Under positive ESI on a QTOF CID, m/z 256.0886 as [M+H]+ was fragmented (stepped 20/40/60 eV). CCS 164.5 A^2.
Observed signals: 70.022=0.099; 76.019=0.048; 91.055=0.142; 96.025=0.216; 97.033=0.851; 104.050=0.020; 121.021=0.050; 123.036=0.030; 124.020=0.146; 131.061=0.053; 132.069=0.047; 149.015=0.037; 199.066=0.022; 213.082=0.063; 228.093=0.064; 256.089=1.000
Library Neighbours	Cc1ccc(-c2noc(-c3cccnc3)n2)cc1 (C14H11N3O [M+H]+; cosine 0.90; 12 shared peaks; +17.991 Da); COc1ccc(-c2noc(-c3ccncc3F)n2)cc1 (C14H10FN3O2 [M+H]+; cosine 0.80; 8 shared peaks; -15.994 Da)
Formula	C14H10FN3O
Fragments	228.093 C13H11FN3+, 97.033 C5H4FN+, 96.025 C5H3FN+
Smiles	c1cc(-c2noc(-c3cncc(F)c3)n2)ccc1C
